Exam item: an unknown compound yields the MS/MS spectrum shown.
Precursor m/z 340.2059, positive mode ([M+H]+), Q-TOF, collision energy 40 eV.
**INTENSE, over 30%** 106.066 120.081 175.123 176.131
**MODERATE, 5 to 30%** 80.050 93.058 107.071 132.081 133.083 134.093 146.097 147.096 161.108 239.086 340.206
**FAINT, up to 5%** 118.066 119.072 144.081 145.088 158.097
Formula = C17H29N3O2S
Smiles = CCCN(CCC)S(=O)(=O)N1CCCC(c2ccncc2)CC1
